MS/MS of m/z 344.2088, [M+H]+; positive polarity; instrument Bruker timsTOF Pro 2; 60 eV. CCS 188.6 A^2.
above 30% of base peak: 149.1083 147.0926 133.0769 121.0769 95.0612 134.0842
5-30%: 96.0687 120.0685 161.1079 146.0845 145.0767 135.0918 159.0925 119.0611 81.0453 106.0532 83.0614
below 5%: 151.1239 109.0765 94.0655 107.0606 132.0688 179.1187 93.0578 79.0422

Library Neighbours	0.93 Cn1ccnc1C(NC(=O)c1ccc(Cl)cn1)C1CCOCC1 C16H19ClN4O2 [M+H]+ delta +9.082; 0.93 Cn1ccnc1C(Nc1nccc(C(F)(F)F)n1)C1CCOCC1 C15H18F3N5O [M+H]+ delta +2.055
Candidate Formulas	C18H25N5O2 (+2.0 ppm), C16H30N3O3P (-2.8 ppm), C23H25N3 (-9.7 ppm), C18H30FNO2S (+9.9 ppm); 29 CHNOPSFCl formulas within 10 ppm
Formula	C18H25N5O2
Smiles	CN(C)c1ccnc(C(=O)NC(c2nccn2C)C2CCOCC2)c1
